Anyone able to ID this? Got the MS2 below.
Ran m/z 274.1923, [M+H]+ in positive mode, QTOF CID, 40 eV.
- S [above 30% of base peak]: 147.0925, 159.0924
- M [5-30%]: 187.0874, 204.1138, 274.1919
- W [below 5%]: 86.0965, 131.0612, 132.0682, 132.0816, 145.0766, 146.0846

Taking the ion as [M+H]+, the neutral mass is 274.1923 - 1.0073 = 273.1850 Da.
Filtering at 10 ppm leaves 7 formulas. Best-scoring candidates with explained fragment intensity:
C13H24FN3O2 -0.8 ppm, 1%
C16H23N3O +3.3 ppm, 99%
C11H23F4N3 +8.1 ppm, 1%
C9H20FN9 +9.0 ppm, 21%
Top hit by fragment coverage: C16H23N3O [+3.3 ppm, RDBE 7]
Top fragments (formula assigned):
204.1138 C11H14N3O+, loss of C5H10
187.0874 C11H11N2O+, loss of C5H13N
159.0924 C10H11N2+, loss of C6H13NO
147.0925 C9H11N2+, loss of C7H13NO
The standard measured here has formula C16H23N3O and structure c1(C)cc2ncn(CC(=O)NC(C)C(C)C)c2cc1C.
